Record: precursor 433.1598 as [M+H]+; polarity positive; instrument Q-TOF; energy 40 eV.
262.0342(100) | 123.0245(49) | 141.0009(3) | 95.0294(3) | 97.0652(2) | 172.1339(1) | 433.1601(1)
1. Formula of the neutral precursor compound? C22H25FN2O4S
2. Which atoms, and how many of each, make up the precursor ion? C22H26FN2O4S+
3. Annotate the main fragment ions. 262.0342 C13H9FNO2S+, 123.0245 C7H4FO+
4. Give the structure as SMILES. Cc1cc(NC(=O)c2cccc(F)c2)sc1C(=O)N1CC(C)OC2(CCOCC2)C1
5. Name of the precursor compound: 3-fluoro-N-(4-methyl-5-{2-methyl-1,9-dioxa-4-azaspiro[5.5]undecane-4-carbonyl}thiophen-2-yl)benzamide
